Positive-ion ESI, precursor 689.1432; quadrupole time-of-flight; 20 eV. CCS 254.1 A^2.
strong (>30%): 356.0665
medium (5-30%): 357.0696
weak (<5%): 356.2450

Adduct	[2M+Na]+
Formula	C17H16ClNO4
